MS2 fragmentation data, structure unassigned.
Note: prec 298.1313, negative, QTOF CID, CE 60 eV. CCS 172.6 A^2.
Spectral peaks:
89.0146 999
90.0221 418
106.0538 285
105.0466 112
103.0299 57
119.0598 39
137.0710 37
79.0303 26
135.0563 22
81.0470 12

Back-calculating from [M-H]-, 298.1313 + 1.0073 yields a neutral mass of 299.1386 Da.
Elemental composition C15H17N5O2 (+1.2 ppm, RDBE 10), picked from 24 formulas within 10 ppm.
With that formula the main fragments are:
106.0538 C6H6N2-, loss of C9H10N3O2
105.0466 C6H5N2-, loss of C9H11N3O2
103.0299 C6H3N2-, loss of C9H13N3O2
90.0221 C5H2N2-, loss of C10H14N3O2
89.0146 C5HN2-, loss of C10H15N3O2
For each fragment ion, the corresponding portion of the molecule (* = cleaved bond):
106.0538 *c1ccc(C#N)n1C
105.0466 *c1ccc(C#N)n1C
103.0299 *c1ccc(C#N)n1C
90.0221 *c1ccc(C#N)n1*
This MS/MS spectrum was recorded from Cn1c(C#N)ccc1C(=O)NCC1CCOC1c1cn[nH]c1, which has the formula C15H17N5O2.
